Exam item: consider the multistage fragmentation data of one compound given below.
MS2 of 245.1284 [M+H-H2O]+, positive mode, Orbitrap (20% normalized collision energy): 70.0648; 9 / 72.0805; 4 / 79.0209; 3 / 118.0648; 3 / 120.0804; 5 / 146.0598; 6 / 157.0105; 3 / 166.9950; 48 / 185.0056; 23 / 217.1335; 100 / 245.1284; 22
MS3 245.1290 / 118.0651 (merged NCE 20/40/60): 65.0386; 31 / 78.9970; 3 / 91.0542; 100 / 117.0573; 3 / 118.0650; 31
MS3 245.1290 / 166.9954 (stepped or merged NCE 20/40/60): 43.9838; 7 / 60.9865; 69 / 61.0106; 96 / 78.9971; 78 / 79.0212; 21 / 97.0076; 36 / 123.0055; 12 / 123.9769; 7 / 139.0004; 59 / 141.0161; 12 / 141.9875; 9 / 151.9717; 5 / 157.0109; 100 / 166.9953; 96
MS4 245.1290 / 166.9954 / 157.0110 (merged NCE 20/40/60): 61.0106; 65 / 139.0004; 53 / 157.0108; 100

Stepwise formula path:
C14H17N2O2+, minus C6H9NO2 gives C8H8N+
Which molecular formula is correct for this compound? C14H18N2O3. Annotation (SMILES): O=C(CNC(=O)C(O)c1ccccc1)N1CCCC1.
